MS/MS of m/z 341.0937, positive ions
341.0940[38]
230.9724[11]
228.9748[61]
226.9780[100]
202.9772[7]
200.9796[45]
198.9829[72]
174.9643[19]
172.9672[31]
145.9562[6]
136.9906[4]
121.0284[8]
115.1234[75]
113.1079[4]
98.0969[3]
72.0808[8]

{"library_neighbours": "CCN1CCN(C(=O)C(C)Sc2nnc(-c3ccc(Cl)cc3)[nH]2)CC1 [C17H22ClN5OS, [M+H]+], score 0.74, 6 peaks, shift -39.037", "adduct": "[M+H]+", "formula": "C15H18Cl2N4O", "groups": "amide, tertiary amine, pyridine, piperazine, imidazole, aryl chloride", "smiles": "CC1CN(C)CCN1C(=O)Cc1cn2cc(Cl)cc(Cl)c2n1", "instrument": "Bruker timsTOF Pro 2", "collision_energy": "20/40/60 eV combined", "ccs": "176.1"}
